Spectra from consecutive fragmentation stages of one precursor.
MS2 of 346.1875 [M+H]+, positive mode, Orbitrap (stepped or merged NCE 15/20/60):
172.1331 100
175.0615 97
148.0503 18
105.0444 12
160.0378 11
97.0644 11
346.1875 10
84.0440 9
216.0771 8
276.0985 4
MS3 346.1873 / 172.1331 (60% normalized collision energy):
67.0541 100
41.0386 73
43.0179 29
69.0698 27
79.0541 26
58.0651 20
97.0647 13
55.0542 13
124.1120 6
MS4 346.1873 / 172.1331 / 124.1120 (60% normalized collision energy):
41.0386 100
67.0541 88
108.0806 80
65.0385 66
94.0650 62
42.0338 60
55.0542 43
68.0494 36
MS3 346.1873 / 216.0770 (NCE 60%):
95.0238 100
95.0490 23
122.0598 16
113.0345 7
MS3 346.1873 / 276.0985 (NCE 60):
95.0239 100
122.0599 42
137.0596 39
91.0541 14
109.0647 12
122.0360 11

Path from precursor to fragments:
C17H24N5O3+, minus C8H6N4O gives C9H18NO2+, minus CH4O2 gives C8H14N+
FORMULA: C17H23N5O3
SMILES: Cc1cc2nccc(NC(=O)N3CC(C)OC4(CCOCC4)C3)n2n1
